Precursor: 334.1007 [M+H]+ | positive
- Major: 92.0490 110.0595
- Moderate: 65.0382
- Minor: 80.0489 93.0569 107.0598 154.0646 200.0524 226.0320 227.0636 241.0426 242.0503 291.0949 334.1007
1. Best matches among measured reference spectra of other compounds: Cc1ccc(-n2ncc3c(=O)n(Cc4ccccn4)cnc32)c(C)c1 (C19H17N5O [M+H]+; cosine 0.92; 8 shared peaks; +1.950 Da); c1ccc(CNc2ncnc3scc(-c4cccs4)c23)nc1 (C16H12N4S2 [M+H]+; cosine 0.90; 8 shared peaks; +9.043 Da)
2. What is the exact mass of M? 333.0936
3. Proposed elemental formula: C19H15N3OS
4. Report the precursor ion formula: C19H16N3OS+
5. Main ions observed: 242.0503 C13H10N2OS+, 241.0426 C13H9N2OS+, 92.0490 C6H6N+
6. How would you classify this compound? Organoheterocyclic compounds > Thienopyrimidines
7. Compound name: 7-(4-METHYLPHENYL)-3-[(PYRIDIN-2-YL)METHYL]-3H,4H-THIENO[3,2-D]PYRIMIDIN-4-ONE
8. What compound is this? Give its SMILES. Cc1ccc(-c2csc3c(=O)n(Cc4ccccn4)cnc23)cc1
9. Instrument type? Orbitrap ID-X
10. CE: NCE 60
